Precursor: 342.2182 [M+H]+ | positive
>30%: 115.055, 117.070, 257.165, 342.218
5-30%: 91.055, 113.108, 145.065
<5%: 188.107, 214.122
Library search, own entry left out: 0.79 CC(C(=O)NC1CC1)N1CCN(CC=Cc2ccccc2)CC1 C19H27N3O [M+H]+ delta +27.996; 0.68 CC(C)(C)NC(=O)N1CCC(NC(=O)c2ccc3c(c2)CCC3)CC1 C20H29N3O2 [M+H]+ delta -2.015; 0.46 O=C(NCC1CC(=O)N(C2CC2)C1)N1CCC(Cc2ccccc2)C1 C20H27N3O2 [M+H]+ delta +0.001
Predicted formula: C20H27N3O2
Contained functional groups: amide; tertiary amine; benzene ring; piperazine
Give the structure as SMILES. C1CC1(C(=O)N1CCN(C(C)C(=O)NC2CC2)CC1)c1ccccc1
Instrument: Bruker timsTOF Pro 2
Collision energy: stepped 20/40/60 eV
Collision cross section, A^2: 187.4
